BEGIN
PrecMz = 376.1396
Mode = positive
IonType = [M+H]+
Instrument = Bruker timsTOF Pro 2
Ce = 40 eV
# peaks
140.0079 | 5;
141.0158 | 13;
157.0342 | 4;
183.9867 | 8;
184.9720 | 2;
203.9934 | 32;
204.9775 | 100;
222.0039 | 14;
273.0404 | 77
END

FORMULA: C17H23F2NO4S
SMILES: O=S(=O)(c1ccc(F)c(C(=O)NCCC(O)CC)c1F)C1CCCC1
NAME: 3-(cyclopentanesulfonyl)-2,6-difluoro-N-(3-hydroxypentyl)benzamide
